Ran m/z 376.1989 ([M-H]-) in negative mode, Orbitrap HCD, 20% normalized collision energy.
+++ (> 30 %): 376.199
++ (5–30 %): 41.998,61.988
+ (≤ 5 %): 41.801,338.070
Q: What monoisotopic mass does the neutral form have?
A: 377.2063
Q: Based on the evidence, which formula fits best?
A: C18H27N5O4
Q: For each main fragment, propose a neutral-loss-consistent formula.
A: 41.998 CNO-
Q: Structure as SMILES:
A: [nH]1nc(C2CCN(C(=O)C3CCN(C(=O)N4CCCC4)CC3)CC2)oc1=O
